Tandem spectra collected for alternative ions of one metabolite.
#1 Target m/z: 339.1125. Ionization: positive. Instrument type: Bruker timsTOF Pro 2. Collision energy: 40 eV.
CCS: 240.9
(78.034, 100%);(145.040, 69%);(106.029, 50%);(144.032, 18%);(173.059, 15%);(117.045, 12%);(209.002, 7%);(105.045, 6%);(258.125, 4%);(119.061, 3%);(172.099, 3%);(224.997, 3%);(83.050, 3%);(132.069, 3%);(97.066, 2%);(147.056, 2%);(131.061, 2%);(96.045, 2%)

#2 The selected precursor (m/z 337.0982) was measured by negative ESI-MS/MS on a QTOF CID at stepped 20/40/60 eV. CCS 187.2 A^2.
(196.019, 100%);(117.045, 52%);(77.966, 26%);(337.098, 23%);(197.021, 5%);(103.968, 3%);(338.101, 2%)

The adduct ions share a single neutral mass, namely 338.1052 from 339.1125 as [M+H]+; 338.1055 from 337.0982 as [M-H]-.
Formula: C14H18N4O4S
Fragments: from the [M+H]+ precursor, 209.002 C8H5N2O3S+, 145.040 C8H5N2O+, 117.045 C7H5N2+, 106.029 C6H4NO+, 78.034 C5H4N+
Smiles: CC1(CNC(=O)c2nc(S(N)(=O)=O)c3ccccn23)CCOC1
